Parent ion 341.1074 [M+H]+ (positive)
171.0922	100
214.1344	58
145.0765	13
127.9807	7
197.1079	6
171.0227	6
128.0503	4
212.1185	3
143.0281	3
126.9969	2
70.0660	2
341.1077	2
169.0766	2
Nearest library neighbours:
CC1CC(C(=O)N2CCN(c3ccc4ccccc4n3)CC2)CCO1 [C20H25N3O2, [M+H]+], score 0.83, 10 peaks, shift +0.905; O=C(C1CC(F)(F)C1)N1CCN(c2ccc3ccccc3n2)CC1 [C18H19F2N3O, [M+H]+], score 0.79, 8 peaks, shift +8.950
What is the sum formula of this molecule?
C17H16N4O2S
Annotation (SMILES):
O=C(c1csc(=O)[nH]1)N1CCN(c2ccc3ccccc3n2)CC1
Which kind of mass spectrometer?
Bruker timsTOF Pro 2
Collision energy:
40 eV
Collision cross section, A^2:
179.2
